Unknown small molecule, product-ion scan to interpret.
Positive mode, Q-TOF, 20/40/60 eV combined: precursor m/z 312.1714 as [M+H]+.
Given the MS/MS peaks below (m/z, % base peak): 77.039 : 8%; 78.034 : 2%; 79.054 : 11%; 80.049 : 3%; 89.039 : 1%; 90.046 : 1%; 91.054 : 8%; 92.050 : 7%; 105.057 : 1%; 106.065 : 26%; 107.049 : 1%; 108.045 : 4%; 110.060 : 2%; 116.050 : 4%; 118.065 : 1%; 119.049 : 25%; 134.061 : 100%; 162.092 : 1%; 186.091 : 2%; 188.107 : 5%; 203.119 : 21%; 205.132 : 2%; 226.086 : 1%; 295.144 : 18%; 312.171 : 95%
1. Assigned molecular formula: C18H21N3O2
2. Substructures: amide, secondary amine, benzene ring, pyridine
3. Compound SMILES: NC(=O)c1cccc(CNC2CCCOC2c2ccncc2)c1
